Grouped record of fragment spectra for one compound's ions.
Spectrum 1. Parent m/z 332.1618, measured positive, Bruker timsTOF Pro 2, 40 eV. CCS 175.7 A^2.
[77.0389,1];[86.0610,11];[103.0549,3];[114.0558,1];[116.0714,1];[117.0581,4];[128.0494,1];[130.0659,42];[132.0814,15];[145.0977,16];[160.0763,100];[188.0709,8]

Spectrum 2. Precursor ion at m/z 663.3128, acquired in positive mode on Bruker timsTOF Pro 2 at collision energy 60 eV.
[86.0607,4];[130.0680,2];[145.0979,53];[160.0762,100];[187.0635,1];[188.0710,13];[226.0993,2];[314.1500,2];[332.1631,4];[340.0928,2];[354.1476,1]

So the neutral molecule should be 331.1545 from 332.1618 as [M+H]+, 331.1528 from 663.3128 as [2M+H]+.
Neutral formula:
C17H21N3O4
Exercise: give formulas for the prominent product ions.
from the [M+H]+ precursor, 160.0763 C10H10NO+, 145.0977 C6H13N2O2+, 132.0814 C9H10N+, 130.0659 C9H8N+, 86.0610 C4H8NO+
What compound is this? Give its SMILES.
c12cccc(OC)c1c(CC(=O)N1CCOC(C(=O)NC)C1)c[nH]2
What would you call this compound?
4-[2-(4-methoxy-1H-indol-3-yl)acetyl]-N-methylmorpholine-2-carboxamide
